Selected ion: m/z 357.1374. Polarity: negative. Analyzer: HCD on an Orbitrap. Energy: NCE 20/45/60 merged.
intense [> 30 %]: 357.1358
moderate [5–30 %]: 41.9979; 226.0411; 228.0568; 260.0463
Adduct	[M-H]-
Precursor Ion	C20H22ClN2O2-
Formula	C20H23ClN2O2
Smiles	CC(C(=O)NC(CO)C(C)C)c1ccc2c(c1)[nH]c1ccc(Cl)cc12
